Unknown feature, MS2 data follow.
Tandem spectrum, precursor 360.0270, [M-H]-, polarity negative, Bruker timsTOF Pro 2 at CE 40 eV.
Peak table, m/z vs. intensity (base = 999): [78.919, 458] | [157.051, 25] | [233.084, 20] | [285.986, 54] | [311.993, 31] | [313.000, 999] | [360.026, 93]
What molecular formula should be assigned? C15H13BrFN5. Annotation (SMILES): FCCn1cc(Nc2ccnc(-c3ccc(Br)cc3)n2)cn1.
